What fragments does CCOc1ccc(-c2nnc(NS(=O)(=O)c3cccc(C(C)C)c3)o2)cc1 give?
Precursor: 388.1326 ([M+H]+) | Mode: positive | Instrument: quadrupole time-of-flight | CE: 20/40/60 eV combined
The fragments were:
91.0546	55
119.0859	56
121.0288	12
134.0478	41
177.0537	62
183.0479	12
205.0850	100
388.1334	76
CCS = 201.6
